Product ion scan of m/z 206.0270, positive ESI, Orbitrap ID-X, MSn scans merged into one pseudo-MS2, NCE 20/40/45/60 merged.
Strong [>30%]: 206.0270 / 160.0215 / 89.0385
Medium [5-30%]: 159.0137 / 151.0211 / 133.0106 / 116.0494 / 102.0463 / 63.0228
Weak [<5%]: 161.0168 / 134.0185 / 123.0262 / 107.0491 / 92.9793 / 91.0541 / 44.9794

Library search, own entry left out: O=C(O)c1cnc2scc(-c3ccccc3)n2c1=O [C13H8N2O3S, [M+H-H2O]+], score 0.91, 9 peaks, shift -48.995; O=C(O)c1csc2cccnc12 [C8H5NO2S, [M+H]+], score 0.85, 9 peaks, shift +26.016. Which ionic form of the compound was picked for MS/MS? [M+H]+. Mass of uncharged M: 205.0197. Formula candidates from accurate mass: C10H7NO2S (-0.1 ppm), C5H8ClN5S (+4.0 ppm), C5H10F3NS2 (-4.6 ppm); 5 CHNOPSFCl formulas within 5 ppm. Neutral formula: C10H7NO2S. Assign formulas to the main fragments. 160.0215 C9H6NS+; 159.0137 C9H5NS+. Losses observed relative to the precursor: CH2O2 (formic acid (or H2O + CO)) to 160.0215. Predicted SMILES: O=C(O)c1nc(-c2ccccc2)cs1. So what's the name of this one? 4-PHENYLTHIAZOLE-2-CARBOXYLIC ACID.
